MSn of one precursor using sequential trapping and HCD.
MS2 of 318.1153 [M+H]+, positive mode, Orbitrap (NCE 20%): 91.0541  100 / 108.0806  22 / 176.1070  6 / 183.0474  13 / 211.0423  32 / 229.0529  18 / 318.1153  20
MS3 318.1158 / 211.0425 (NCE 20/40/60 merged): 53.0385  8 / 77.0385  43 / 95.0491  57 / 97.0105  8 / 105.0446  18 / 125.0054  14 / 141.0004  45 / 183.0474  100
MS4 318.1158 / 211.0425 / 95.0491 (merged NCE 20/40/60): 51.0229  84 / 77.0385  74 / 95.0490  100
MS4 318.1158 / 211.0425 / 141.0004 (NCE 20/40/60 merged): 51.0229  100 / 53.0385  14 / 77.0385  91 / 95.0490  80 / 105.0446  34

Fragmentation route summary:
C17H20NO3S+, minus C7H9N gives C10H11O3S+, minus C4H6O gives C6H5O2S+
Q: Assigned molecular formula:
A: C17H19NO3S
Q: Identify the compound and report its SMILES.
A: O=C(CCCS(=O)(=O)c1ccccc1)NCc1ccccc1
